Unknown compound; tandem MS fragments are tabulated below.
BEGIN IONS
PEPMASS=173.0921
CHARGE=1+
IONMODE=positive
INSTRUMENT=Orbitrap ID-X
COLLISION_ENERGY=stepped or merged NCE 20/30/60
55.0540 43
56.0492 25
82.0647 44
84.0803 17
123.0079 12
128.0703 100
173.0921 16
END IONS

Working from [M+H-H2O]+: M = 173.0921 + 17.0033 = 190.0954 Da.
Within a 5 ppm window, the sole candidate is C7H14N2O4 (error +0.2 ppm, RDBE 2).
The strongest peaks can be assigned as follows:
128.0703 C6H10NO2+, loss of CH3NO
84.0803 C5H10N+, loss of C2H3NO3
82.0647 C5H8N+, loss of C2H5NO3
56.0492 C3H6N+, loss of C4H7NO3
55.0540 C4H7+, loss of C3H6N2O3
Structural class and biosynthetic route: Amino acids and Peptides; Small peptides; Aminoacids
It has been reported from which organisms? Escherichia coli, Streptomyces sundarbansensis and 14 more
It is 2,6-Diaminopimelic acid, C7H14N2O4; SMILES string NC(CCCC(N)C(=O)O)C(=O)O.
